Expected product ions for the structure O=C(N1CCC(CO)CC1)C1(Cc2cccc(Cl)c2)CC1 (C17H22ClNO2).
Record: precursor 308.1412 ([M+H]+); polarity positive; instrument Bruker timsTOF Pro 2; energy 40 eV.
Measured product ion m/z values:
strong (>30%): 125.016 [C7H6Cl+] 129.070 [C10H9+] 130.078 [C10H10+] 165.048 [C10H10Cl+]
medium (5-30%): 79.055 [C6H7+] 81.070 [C6H9+] 142.087 [C7H12NO2+] 280.147 [C16H23ClNO+]
Collision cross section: 169.5
